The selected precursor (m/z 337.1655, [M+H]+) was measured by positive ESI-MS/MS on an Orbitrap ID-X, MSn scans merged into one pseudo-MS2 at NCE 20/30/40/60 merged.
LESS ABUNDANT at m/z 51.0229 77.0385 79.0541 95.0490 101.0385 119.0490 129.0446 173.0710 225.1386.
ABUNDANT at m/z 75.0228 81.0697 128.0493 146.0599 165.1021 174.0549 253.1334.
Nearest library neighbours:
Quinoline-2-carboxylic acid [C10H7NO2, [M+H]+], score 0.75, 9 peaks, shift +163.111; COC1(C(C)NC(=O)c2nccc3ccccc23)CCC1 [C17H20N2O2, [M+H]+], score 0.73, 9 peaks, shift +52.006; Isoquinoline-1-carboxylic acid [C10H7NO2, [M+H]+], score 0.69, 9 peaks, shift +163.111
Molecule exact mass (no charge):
336.1586
Give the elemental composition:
C19H20N4O2
Fragment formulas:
253.1334 C16H17N2O+, 146.0599 C9H8NO+, 128.0493 C9H6N+
Which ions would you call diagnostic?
77.0385 = phenyl
Detected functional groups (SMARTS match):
amide; benzene ring; pyridine
Which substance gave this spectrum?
N-[1-(3-methyl-1,2,4-oxadiazol-5-yl)cyclohexyl]quinoline-2-carboxamide
Translate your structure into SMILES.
Cc1noc(C2(NC(=O)c3ccc4ccccc4n3)CCCCC2)n1
